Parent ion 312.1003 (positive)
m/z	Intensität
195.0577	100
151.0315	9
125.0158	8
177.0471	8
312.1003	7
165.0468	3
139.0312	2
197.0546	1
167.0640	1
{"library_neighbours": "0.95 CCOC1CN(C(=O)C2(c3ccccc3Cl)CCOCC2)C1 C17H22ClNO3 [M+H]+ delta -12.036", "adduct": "[M+H]+", "neutral_mass": "311.0924", "formula": "C15H18ClNO4", "precursor_ion": "C15H19ClNO4+", "smiles": "CC(NC(=O)C1(c2ccccc2Cl)CCOCC1)C(=O)O", "instrument": "Bruker timsTOF Pro 2", "collision_energy": "20 eV", "ccs": "161.9"}
